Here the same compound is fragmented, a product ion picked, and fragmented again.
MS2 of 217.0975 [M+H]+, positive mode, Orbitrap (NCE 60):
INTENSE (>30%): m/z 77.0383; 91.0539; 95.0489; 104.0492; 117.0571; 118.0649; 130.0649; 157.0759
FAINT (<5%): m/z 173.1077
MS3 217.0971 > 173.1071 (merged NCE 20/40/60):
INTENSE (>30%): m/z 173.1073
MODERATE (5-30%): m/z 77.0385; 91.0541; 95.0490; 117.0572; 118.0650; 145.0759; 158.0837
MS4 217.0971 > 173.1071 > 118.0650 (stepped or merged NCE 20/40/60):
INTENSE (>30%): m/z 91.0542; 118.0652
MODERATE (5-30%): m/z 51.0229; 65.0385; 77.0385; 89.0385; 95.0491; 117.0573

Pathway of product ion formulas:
C12H13N2O2+ -(CO2)-> C11H13N2+ -(C3H5N)-> C8H8N+
MolecularFormula: C12H12N2O2. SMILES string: CCc1c(C(=O)O)cnn1-c1ccccc1.
